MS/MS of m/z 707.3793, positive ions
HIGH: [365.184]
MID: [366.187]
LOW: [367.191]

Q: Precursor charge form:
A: [2M+Na]+
Q: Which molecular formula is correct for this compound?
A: C20H26N2O3
Q: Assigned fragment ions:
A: 365.184 C20H26N2NaO3+
Q: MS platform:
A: Bruker timsTOF Pro 2
Q: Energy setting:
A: 20/40/60 eV combined
Q: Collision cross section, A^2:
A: 266.1
